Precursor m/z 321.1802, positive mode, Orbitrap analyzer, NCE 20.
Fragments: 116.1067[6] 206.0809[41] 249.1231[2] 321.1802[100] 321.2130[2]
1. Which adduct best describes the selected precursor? [M+H]+
2. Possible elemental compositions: C12H24F4N2O3 (+1.9 ppm), C18H25FN2S (+2.1 ppm), C17H24N2O4 (-2.1 ppm), C10H21FN8O3 (+2.7 ppm); 12 CHNOPSFCl formulas within 5 ppm
3. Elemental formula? C17H24N2O4
4. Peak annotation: 206.0809 C11H12NO3+; 116.1067 C6H14NO+
5. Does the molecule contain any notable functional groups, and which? amide, lactam, furan
6. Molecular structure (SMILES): c1(C(=O)N2CCOCCC2C)coc2c1C(=O)NCC(C)(C)C2
